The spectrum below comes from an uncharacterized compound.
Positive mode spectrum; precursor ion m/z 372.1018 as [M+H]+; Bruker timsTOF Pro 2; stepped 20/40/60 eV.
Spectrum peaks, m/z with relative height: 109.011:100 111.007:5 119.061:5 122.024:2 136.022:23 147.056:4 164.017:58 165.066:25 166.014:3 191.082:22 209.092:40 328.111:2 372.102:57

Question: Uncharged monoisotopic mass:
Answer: 371.0940
Question: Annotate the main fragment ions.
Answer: 209.092 C10H13N2O3+, 165.066 C8H9N2O2+, 164.017 C8H6NOS+
Question: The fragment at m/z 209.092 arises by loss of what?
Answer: C8H5NOS
Question: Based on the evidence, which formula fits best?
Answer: C18H17N3O4S
Question: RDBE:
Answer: 12
Question: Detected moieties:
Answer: ester; pyridine; morpholine; thiophene
Question: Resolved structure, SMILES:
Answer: O=C(OCc1coc(-c2cccs2)n1)c1ccc(N2CCOCC2)nc1
